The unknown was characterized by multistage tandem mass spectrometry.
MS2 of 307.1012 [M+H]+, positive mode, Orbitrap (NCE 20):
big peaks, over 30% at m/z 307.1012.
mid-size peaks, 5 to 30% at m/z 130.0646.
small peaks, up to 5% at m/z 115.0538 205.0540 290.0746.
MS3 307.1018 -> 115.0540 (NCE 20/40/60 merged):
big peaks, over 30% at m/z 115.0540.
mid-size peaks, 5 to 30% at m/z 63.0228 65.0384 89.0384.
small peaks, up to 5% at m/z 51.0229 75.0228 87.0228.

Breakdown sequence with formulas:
C17H15N4S+ -(C8H8N4S)-> C9H7+
Suggest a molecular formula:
C17H14N4S
Name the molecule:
3,8-diphenyl-5,6-dihydro[1,2,4]triazolo[3,4-b][1,3,4]thiadiazepine
What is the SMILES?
C1=C(c2ccccc2)Sc2nnc(-c3ccccc3)n2NC1
